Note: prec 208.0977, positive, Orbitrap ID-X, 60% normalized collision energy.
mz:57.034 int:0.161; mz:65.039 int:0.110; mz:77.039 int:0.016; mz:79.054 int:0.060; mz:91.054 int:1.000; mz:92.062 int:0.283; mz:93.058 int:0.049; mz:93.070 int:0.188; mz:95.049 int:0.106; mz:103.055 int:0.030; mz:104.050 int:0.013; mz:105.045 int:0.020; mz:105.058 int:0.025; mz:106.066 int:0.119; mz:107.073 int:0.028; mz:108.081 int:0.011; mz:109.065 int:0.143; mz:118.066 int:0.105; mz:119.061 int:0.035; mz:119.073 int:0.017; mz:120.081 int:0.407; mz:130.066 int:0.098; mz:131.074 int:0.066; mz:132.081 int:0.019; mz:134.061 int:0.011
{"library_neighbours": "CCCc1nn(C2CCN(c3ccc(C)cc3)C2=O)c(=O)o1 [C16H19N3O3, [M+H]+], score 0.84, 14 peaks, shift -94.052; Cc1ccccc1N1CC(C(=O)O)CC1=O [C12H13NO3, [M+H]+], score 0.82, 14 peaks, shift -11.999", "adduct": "[M+H]+", "formula": "C11H13NO3", "fragments": "130.066 C9H8N+; 120.081 C8H10N+; 118.066 C8H8N+; 106.066 C7H8N+; 93.070 C7H9+; 92.062 C7H8+; 91.054 C7H7+; 57.034 C3H5O+", "class": "Toluenes", "smiles": "C(O)C1CN(c2cccc(C)c2)C(=O)O1", "name": "Toloxatone"}
